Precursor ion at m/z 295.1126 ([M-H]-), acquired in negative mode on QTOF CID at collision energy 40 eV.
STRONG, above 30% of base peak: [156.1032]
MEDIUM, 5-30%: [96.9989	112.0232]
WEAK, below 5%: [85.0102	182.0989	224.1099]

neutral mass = 296.1195
precursor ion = C14H19N2O3S-
fragments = 156.1032 C8H14NO2-; 112.0232 C5H6NS-; 96.9989 C4H3NS-
formula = C14H20N2O3S
rdbe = 6
groups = carboxylic acid, amide, thiazole
smiles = CC1CCC(NC(=O)CCc2cscn2)(C(=O)O)CC1
